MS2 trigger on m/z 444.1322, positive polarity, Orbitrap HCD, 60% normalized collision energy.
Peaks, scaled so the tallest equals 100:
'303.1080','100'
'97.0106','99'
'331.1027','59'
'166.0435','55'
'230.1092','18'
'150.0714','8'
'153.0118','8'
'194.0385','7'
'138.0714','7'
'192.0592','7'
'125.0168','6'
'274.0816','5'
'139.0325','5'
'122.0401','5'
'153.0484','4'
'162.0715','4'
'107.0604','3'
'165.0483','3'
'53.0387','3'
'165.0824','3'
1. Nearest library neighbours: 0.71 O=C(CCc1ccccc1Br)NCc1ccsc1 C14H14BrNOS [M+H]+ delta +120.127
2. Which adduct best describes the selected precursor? [M+H]+
3. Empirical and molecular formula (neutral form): C21H22FN5OS2
4. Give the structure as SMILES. O=C(CSc1cc(N2CCN(c3ccccc3F)CC2)ncn1)NCc1cccs1
